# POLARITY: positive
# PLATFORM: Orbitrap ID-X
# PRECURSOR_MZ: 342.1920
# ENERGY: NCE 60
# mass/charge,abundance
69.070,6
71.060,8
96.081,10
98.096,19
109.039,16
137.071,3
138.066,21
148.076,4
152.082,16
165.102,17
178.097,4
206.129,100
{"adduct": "[M+H]+", "neutral_mass": "341.1852", "candidate_formulas": "C18H23N5O2 (-1.3 ppm), C9H25FN9O2P (-1.6 ppm), C13H26F3N5S (-4.0 ppm), C11H28FN7S2 (+4.6 ppm); 16 CHNOPSFCl formulas within 5 ppm", "formula": "C18H23N5O2", "smiles": "Cn1cnc(N2CCC(COc3cc(C4CC4)ncn3)CC2)cc1=O"}
